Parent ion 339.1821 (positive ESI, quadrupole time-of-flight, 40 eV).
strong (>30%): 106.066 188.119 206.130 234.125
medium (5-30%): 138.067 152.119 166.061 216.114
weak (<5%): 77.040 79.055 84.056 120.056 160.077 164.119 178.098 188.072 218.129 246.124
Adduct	[M+H]+
Formula	C19H22N4O2
Precursor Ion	C19H23N4O2+
Smiles	O=C(Nc1cc(C2CCCC2)[nH]n1)C1CC(=O)N(c2ccccc2)C1
